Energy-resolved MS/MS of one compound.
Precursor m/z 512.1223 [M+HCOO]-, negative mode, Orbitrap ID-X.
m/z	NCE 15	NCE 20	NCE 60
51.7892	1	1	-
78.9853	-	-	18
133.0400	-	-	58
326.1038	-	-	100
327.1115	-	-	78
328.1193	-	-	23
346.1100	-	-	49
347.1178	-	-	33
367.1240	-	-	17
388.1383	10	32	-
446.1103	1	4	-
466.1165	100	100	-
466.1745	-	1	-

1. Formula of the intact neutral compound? C20H20F3N5O3S
2. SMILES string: FC(F)(F)c1cnc(Nc2ccc(O)cc2)nc1NCc1cccc(N(C)S(C)(=O)=O)c1
